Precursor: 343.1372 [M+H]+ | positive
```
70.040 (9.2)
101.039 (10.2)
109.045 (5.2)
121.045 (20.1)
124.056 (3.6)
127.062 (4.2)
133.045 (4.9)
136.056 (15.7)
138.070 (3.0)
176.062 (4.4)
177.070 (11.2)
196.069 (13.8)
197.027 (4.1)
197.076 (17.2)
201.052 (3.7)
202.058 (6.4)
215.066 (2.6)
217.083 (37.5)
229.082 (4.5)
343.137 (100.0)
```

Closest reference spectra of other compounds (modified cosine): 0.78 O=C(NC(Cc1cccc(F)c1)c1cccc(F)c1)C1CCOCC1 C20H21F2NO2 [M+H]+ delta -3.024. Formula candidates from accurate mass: C18H16F2N4O (+2.1 ppm), C7H19ClF4N8O (-2.1 ppm), C13H22F3N2O3P (-6.1 ppm), C15H26ClF2O2P (-8.1 ppm), C12H20F6O4 (+9.8 ppm); 70 CHNOPSFCl formulas within 10 ppm. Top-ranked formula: C18H16F2N4O. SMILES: O=C(Cn1cncn1)NC(Cc1cccc(F)c1)c1cccc(F)c1. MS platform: Bruker timsTOF Pro 2. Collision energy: stepped 20/40/60 eV. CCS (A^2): 183.4.
